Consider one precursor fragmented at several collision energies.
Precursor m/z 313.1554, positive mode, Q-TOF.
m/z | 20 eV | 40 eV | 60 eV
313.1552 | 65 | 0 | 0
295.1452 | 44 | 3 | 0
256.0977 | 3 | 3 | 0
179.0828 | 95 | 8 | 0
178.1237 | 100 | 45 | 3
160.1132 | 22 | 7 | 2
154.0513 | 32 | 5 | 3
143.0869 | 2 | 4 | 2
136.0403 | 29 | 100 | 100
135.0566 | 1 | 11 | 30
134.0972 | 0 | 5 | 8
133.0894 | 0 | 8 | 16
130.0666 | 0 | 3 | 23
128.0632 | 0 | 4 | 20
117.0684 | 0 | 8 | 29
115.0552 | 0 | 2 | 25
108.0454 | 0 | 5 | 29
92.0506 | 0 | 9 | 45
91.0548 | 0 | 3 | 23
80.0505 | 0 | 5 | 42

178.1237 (C11H16NO+) dominates at low energy and 136.0403 (C7H6NO2+) at high energy.
1. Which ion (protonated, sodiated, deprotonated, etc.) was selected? [M+H]+
2. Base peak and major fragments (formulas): 295.1452 C18H19N2O2+; 179.0828 C9H11N2O2+; 178.1237 C11H16NO+; 160.1132 C11H14N+; 136.0403 C7H6NO2+; 135.0566 C7H7N2O+; 133.0894 C9H11N+; 130.0666 C9H8N+
3. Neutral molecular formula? C18H20N2O3
4. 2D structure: Cc1cc(=O)c(C(=O)N2CCOC(c3ccccc3C)C2)c[nH]1
